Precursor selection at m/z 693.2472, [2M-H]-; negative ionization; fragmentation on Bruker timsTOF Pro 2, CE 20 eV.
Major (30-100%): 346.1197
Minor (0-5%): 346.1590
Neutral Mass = 347.1270
Formula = C20H17N3O3
